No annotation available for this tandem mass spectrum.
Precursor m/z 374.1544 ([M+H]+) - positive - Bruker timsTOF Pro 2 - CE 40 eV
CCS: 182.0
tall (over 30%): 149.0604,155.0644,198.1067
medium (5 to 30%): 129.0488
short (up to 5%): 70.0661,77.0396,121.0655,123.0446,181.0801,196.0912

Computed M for [M+H]+: 374.1544 - 1.0073 = 373.1471
Candidates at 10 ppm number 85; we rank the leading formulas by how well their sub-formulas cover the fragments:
C14H18F3N7O2 -0.8 ppm, 100%
C12H23N9OS2 +1.1 ppm, 100%
C19H23N3O3S +3.0 ppm, 100%
C11H19N9O6 +3.5 ppm, 100%
Tie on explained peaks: C19H23N3O3S vs C11H19N9O6. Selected C19H23N3O3S at +3.0 ppm, RDBE 10.
Explained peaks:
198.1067 C9H16N3S+, loss of C10H8O3
155.0644 C7H11N2S+, loss of C12H13NO3
149.0604 C9H9O2+, loss of C10H15N3OS
129.0488 C5H9N2S+, loss of C14H15NO3
Parts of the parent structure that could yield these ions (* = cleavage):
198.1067 *N1CCN(c2ncc(CC)s2)CC1
149.0604 *Cc1ccc2c(c1)OCCO2
129.0488 *N(*)c1ncc(CC)s1
The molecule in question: 2-(2,3-dihydro-1,4-benzodioxin-6-yl)-1-[4-(5-ethyl-1,3-thiazol-2-yl)piperazin-1-yl]ethan-1-one (C19H23N3O3S), SMILES CCc1cnc(N2CCN(C(=O)Cc3ccc4c(c3)OCCO4)CC2)s1.
